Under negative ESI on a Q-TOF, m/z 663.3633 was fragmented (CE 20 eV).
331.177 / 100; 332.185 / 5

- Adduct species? [2M-H]-
- Candidate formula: C17H24N4O3
- MS2 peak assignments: 331.177 C17H23N4O3-
